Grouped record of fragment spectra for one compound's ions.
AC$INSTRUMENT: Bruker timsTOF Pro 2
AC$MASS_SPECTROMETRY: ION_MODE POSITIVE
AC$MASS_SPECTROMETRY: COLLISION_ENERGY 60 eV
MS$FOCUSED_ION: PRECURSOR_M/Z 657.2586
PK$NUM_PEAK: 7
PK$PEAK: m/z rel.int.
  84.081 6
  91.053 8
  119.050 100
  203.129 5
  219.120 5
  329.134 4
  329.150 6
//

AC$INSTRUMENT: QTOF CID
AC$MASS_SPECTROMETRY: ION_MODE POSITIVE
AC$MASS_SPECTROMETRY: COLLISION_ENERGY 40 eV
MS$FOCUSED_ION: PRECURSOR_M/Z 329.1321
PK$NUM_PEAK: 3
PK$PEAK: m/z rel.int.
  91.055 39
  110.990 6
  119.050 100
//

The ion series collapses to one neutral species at 328.1257 from 657.2586 as [2M+H]+; 328.1248 from 329.1321 as [M+H]+.
Predicted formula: C18H20N2O2S. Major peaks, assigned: from the [2M+H]+ precursor, 119.050 C8H7O+; 91.053 C7H7+; 84.081 C5H10N+. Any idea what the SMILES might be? Cc1ccc(C(=O)N2CCC(NC(=O)c3ccsc3)CC2)cc1.
